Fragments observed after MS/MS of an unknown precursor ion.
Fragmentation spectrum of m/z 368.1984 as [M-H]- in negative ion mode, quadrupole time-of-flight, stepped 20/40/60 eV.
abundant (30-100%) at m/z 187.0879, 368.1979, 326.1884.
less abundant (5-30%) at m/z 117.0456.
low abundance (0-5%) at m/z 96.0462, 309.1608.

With [M-H]- as the ion type, we get M = 368.1984 + 1.0073 = 369.2057.
Elemental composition C21H27N3O3 (+1.2 ppm, RDBE 10), picked from 46 formulas within 10 ppm.
Diagnostic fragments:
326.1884 C19H24N3O2-, loss of ketene (C2H2O)
187.0879 C11H11N2O-, loss of C10H15NO2
Everything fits N-[3-(4,5-dimethyl-1,3-oxazol-2-yl)phenyl]-1-acetamido-4-methylcyclohexane-1-carboxamide, C21H27N3O3, SMILES CC(=O)NC1(C(=O)Nc2cccc(-c3nc(C)c(C)o3)c2)CCC(C)CC1.
